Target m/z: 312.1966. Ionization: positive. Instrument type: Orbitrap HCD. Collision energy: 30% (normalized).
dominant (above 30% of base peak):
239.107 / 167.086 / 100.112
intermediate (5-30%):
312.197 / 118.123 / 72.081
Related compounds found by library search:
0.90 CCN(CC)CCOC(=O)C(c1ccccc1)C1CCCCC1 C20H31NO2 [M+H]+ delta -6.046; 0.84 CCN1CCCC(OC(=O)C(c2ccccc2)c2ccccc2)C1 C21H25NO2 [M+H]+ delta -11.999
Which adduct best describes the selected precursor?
[M+H]+
Deduce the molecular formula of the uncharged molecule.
C20H25NO2
Note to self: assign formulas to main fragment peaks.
239.107 C16H15O2+, 167.086 C13H11+, 118.123 C6H16NO+, 100.112 C6H14N+, 72.081 C4H10N+
What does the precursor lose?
C4H11N (diethylamine) to 239.107
Which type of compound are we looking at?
Benzene and substituted derivatives / Diphenylmethanes
Candidate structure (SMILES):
CCN(CC)CCOC(=O)C(c1ccccc1)c1ccccc1
What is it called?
adiphenine
